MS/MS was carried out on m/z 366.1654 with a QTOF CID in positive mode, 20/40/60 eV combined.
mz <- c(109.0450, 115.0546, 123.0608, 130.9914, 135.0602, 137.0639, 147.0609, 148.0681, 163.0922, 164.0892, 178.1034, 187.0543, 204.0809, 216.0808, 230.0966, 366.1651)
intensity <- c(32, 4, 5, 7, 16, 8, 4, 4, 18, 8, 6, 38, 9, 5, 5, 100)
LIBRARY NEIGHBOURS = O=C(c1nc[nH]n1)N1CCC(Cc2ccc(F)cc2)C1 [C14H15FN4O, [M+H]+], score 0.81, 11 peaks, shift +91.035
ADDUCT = [M+H]+
NEUTRAL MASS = 365.1573
CANDIDATE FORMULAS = C13H27F4N3S2 (-0.4 ppm), C18H24FN3O2S (+2.2 ppm), C13H24F5N3OS (+5.7 ppm), C11H27ClF2N5O2P (+6.1 ppm), C10H23ClF3N7O2 (+7.5 ppm); 70 CHNOPSFCl formulas within 10 ppm
FORMULA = C18H24FN3O2S
SMILES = CC(C)Cn1cnc(S(=O)(=O)N2CC(c3ccc(F)cc3)CC2C)c1
